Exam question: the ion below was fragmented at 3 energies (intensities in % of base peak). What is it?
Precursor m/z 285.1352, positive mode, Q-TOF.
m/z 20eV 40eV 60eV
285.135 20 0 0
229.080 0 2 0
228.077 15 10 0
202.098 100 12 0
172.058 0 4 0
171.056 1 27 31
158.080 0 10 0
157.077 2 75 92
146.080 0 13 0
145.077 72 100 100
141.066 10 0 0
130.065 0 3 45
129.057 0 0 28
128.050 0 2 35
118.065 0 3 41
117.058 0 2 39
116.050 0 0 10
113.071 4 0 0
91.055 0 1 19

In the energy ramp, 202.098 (C11H12N3O+) starts as the base peak and 145.077 (C9H9N2+) ends as it.
1. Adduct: [M+H]+
2. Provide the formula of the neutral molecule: C15H16N4O2
3. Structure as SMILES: O=C(CNC(=O)NC1CC1)Nc1cnc2ccccc2c1
